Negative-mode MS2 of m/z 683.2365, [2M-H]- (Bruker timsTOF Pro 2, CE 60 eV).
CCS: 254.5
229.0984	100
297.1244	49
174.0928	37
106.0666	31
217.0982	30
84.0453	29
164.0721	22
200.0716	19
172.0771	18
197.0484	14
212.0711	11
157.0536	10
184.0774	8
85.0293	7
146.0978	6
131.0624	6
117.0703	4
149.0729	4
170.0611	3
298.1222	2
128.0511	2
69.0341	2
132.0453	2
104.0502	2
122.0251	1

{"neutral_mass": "342.1216", "formula": "C18H18N2O5", "fragments": "297.1244 C17H17N2O3-, 229.0984 C13H13N2O2-, 217.0982 C12H13N2O2-, 174.0928 C11H12NO-, 106.0666 C7H8N-", "rdbe": "11", "smiles": "CN(C(=O)C1CC1)c1ccccc1C(=O)NCc1ccc(C(=O)O)o1"}
